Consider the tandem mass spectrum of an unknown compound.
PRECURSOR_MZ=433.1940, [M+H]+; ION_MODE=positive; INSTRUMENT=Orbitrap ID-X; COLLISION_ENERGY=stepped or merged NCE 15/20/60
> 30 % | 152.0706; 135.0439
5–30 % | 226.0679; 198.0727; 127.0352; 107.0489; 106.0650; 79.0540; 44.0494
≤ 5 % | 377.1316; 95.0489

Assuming [M+H]+, subtracting the adduct gives 433.1940 - 1.0073 = 432.1867 Da for the neutral.
Only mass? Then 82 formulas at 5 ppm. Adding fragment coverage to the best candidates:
C18H32N4O4S2 +0.5 ppm, 100%
C18H24N8O5 -0.6 ppm, 100%
C20H27F3N2O5 -1.1 ppm, 100%
C23H26F2N2O4 +1.5 ppm, 100%
C17H28N4O9 +2.5 ppm, 100%
Tie-break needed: C23H26F2N2O4 = C18H24N8O5 on fragment coverage. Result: C23H26F2N2O4 (+1.5 ppm, RDBE 11).
Working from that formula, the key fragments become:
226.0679 C11H10F2NO2+, loss of C12H17NO2
152.0706 C8H10NO2+, loss of C15H17F2NO2
135.0439 C8H7O2+, loss of C15H20F2N2O2
107.0489 C7H7O+, loss of C16H20F2N2O3
106.0650 C7H8N+, loss of C16H19F2NO4
79.0540 C6H7+, loss of C17H20F2N2O4
44.0494 C2H6N+, loss of C21H21F2NO4
Substructure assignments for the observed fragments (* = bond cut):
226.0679 *C(=O)C(C)NC(=O)Cc1cc(F)cc(F)c1
152.0706 *NC(C(=O)O*)c1ccccc1
135.0439 *OC(=O)C(*)c1ccccc1
106.0650 *NC(*)c1ccccc1
Taken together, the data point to dapt (C23H26F2N2O4; CC(NC(=O)Cc1cc(F)cc(F)c1)C(=O)NC(C(=O)OC(C)(C)C)c1ccccc1).
